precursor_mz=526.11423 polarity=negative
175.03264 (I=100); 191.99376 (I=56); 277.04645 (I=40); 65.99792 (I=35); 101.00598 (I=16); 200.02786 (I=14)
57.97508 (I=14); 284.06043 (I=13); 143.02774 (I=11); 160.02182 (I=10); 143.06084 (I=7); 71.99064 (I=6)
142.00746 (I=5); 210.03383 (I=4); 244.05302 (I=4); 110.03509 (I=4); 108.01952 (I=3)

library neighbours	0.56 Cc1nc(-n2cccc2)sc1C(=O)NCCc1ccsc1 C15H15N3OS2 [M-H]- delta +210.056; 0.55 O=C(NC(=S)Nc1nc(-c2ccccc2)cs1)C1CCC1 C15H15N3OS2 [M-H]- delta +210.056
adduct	[M+Cl]-
neutral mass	491.1450
formula	C25H25N5O2S2
fragments	210.03383 C8H8N3O2S-; 142.00746 C4H4N3OS-; 101.00598 C4H5OS-
smiles	CCC(Sc1nc(=O)cc(N)n1CCc1ccccc1)C(=O)Nc1nc(-c2ccccc2)cs1
instrument	Orbitrap ID-X
collision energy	NCE 60
